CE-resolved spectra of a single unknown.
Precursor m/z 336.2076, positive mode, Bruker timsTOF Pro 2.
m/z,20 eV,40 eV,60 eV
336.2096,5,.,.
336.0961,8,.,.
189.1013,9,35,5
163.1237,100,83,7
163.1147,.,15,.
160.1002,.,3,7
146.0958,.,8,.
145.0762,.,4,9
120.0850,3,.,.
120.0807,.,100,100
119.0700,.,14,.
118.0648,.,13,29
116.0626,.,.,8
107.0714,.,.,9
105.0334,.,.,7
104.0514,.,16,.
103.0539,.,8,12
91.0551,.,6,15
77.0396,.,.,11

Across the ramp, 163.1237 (C10H15N2+) is the base peak at the low end and 120.0807 (C8H10N+) at the high end.
{"adduct": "[M+H]+", "formula": "C21H25N3O", "smiles": "O=C(NCC1(c2ccccc2)CC1)N1CCN(c2ccccc2)CC1"}
